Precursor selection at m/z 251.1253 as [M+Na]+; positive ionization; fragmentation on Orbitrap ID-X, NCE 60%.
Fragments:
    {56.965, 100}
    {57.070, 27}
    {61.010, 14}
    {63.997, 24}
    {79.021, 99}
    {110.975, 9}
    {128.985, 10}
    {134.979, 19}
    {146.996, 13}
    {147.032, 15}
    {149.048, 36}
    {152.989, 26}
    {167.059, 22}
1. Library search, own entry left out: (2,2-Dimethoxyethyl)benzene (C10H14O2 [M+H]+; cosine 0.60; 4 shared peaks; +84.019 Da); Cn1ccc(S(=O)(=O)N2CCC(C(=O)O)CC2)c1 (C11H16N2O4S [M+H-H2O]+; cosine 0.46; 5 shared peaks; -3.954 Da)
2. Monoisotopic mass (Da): 228.1362
3. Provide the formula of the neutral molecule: C12H20O4
4. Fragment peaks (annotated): 57.070 C4H9+
5. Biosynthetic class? Fatty acids / Fatty esters
6. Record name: Dibutyl
7. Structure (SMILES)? CCCCOC(=O)C=CC(=O)OCCCC
